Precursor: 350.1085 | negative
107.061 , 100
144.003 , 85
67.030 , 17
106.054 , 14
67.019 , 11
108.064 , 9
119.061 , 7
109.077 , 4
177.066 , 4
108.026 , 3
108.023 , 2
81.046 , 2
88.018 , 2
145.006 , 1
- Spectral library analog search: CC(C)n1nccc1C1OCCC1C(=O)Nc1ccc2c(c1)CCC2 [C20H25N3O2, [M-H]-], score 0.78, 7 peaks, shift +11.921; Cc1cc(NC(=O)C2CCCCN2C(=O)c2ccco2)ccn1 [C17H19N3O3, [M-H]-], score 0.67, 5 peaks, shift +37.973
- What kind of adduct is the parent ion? [M-H]-
- Monoisotopic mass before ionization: 351.1150
- Possible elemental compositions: C18H17N5OS (+1.1 ppm), C17H19ClFN3O2 (+2.3 ppm), C11H21ClF3N3O4 (-4.2 ppm); 79 CHNOPSFCl formulas within 10 ppm
- What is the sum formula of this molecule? C17H19ClFN3O2
- Give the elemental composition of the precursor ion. C17H18ClFN3O2-
- Exercise: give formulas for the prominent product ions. 177.066 C9H9N2O2-, 144.003 C6H4ClFN-, 119.061 C7H7N2-, 109.077 C6H9N2-, 107.061 C6H7N2-, 106.054 C6H6N2-, 67.030 C3H3N2-, 67.019 C4H3O-
- Putative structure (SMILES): n1(C(C)C)nccc1C1OCCC1C(=O)Nc1ccc(F)c(Cl)c1
- MS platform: Bruker timsTOF Pro 2
- CE: 60 eV
- Collision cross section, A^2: 180.9
